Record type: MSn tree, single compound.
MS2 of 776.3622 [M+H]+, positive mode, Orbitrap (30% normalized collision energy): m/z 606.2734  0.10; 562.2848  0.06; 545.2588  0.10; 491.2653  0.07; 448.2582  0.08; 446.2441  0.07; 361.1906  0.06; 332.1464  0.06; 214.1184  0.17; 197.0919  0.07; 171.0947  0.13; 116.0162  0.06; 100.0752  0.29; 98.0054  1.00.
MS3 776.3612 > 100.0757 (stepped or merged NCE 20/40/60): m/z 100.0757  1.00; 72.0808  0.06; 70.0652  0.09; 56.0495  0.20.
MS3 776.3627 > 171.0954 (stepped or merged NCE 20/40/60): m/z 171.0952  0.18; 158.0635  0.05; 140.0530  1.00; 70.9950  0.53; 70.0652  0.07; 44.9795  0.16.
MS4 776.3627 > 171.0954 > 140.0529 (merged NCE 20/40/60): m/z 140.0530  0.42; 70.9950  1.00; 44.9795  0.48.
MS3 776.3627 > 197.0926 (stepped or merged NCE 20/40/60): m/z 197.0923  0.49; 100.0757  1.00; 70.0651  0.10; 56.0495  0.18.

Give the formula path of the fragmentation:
C40H54N7O5S2+ -(C35H44N6O4S2)-> C5H10NO+
C40H54N7O5S2+ -(C32H39N5O5S)-> C8H15N2S+ -(CH5N)-> C7H10NS+
C40H54N7O5S2+ -(C31H41N5O2S2)-> C9H13N2O3+
Formula	C40H53N7O5S2
Class	Organic acids and derivatives > Carboxylic acids and derivatives > Amino acids, peptides, and analogues
Smiles	CC(C)c1nc(CN(C)C(=O)NC(CCN2CCOCC2)C(=O)NC(CCC(Cc2ccccc2)NC(=O)OCc2cncs2)Cc2ccccc2)cs1
Name	Cobicistat
